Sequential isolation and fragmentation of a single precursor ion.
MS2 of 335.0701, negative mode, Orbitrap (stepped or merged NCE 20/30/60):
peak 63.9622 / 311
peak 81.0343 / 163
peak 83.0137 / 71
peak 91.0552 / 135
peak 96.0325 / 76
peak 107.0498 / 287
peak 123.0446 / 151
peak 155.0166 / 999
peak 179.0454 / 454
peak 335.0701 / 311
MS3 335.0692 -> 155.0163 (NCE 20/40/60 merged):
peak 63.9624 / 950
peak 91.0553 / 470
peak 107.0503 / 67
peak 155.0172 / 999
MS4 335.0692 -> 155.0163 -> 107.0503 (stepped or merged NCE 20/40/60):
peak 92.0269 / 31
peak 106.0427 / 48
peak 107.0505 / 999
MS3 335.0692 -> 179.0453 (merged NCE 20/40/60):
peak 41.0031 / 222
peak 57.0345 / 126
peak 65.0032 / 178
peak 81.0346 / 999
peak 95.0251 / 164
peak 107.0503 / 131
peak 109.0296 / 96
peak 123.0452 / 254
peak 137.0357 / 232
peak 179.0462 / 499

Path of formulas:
C15H15N2O5S- -(C8H8N2O3)-> C7H7O2S- -(OS)-> C7H7O-
C15H15N2O5S- -(C7H8O2S)-> C8H7N2O3-
{"adduct": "[M-H]-", "formula": "C15H16N2O5S", "smiles": "CC(=O)c1c(NNS(=O)(=O)c2ccc(C)cc2)oc(C)cc1=O"}
